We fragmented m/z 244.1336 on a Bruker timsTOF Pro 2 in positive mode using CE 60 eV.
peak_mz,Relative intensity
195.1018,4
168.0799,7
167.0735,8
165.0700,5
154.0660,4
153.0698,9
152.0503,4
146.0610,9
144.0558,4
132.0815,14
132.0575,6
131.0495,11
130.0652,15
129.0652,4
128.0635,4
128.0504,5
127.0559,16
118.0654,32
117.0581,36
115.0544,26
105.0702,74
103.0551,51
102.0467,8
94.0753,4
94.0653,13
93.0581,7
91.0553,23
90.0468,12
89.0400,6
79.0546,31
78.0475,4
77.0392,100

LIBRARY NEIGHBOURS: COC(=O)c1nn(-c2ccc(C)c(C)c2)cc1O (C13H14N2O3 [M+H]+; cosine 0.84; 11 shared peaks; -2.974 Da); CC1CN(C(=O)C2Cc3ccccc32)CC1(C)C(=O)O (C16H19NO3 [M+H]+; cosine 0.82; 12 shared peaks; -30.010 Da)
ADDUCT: [M+H]+
NEUTRAL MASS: 243.1259
FORMULA: C15H17NO2
PRECURSOR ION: C15H18NO2+
FRAGMENTS: 118.0654 C8H8N+, 117.0581 C8H7N+, 115.0544 C9H7+, 105.0702 C8H9+, 103.0551 C8H7+, 91.0553 C7H7+, 79.0546 C6H7+, 77.0392 C6H5+
DIAGNOSTIC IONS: 91.0553 = benzyl/tropylium, 77.0392 = phenyl
NAME: 5-{bicyclo[4.2.0]octa-1,3,5-triene-7-carbonyl}-5-azaspiro[2.4]heptan-7-ol
SMILES: c12ccccc1CC2C(=O)N1CC(O)C2(CC2)C1
